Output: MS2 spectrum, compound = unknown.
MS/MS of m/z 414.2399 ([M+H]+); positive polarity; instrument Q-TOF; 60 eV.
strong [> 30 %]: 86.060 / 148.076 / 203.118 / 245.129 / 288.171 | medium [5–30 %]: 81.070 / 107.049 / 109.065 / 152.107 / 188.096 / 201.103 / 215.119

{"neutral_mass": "413.2315", "precursor_ion": "C23H32N3O4+", "fragments": "288.171 C16H22N3O2+; 245.129 C14H17N2O2+; 203.118 C12H15N2O+; 148.076 C9H10NO+; 86.060 C4H8NO+", "formula": "C23H31N3O4", "rdbe": "10", "groups": "amide, alcohol, methoxy, benzene ring, morpholine, pyrazole", "smiles": "COc1cccc(-n2nc(C)c(C3COCCN3C(=O)CC3(O)CCCC3)c2C)c1", "name": "2-(1-hydroxycyclopentyl)-1-{3-[1-(3-methoxyphenyl)-3,5-dimethyl-1H-pyrazol-4-yl]morpholin-4-yl}ethan-1-one"}
